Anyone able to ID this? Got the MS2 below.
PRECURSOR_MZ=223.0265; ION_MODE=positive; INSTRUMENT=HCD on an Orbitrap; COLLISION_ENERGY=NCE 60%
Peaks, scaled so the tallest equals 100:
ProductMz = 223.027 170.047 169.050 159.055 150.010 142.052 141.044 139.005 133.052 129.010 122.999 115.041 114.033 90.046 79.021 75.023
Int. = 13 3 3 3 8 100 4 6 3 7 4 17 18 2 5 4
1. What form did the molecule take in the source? [M+H]+
2. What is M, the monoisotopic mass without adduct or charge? 222.0196
3. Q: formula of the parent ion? C10H8ClN2O2+
4. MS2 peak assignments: 170.047 C10H6N2O+, 142.052 C9H6N2+, 141.044 C9H5N2+, 75.023 C6H3+
5. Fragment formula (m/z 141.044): C9H5N2+
6. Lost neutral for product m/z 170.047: ClH2O
7. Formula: C10H7ClN2O2
8. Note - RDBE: 8
9. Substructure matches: carboxylic acid; benzene ring; pyrazole; aryl chloride
10. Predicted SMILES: n1c(C(=O)O)ccn1-c1cccc(Cl)c1
